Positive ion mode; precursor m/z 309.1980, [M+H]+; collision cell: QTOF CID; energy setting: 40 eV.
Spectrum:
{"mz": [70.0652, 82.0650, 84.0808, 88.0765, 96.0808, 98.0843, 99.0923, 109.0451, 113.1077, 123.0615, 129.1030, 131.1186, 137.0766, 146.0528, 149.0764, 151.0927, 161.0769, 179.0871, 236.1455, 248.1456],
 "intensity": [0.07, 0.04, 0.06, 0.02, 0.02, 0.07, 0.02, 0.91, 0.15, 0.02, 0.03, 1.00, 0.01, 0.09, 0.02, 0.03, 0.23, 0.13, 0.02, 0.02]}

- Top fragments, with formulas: 161.0769 C11H10F+, 131.1186 C6H15N2O+, 109.0451 C7H6F+
- Fragment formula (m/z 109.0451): C7H6F+
- Anyone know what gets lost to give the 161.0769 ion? C6H16N2O2
- Key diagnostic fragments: 109.0451 = fluorobenzyl
- Best-fit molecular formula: C17H25FN2O2
- Sum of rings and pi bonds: 6
- What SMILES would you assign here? CC(CC(=O)N1CCN(C)CC1CO)Cc1cccc(F)c1
